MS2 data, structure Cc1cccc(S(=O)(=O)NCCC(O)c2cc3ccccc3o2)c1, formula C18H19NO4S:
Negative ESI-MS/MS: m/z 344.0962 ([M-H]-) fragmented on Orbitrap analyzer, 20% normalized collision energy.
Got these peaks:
> 117.0348	28 C8H5O-
> 133.0660	26 C9H9O-
> 155.0174	215 C7H7O2S-
> 161.0609	724 C10H9O2-
> 170.0283	219 C7H8NO2S-
> 173.0610	76 C11H9O2-
> 226.0548	603 C10H12NO3S-
> 344.0974	999 C18H18NO4S-
